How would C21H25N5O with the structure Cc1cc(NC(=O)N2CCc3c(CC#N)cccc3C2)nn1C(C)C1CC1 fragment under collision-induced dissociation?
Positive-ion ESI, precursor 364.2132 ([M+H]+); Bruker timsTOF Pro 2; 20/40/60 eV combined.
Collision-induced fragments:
124.0512 <40>, 146.0972 <13>, 173.1081 <73>, 192.1139 <35>, 296.1515 <100>, 364.2138 <82>
